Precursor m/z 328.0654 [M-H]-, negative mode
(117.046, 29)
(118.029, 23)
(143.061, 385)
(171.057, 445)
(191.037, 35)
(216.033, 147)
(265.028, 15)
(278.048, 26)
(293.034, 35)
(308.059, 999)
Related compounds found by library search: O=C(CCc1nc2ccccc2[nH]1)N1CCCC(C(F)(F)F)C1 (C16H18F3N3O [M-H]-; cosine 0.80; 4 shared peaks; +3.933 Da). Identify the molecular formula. C17H13ClFN3O. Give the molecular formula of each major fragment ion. 308.059 C17H11ClN3O-, 216.033 C11H7ClN3-, 191.037 C10H8ClN2-, 171.057 C10H7N2O-, 143.061 C9H7N2-. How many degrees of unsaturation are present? 12. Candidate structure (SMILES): Cc1c(C(=O)Nc2ccccc2F)n[nH]c1-c1ccc(Cl)cc1. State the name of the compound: 5-(4-chlorophenyl)-N-(2-fluorophenyl)-4-methyl-1H-pyrazole-3-carboxamide. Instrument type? Bruker timsTOF Pro 2. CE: 40 eV. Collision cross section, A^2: 188.5.
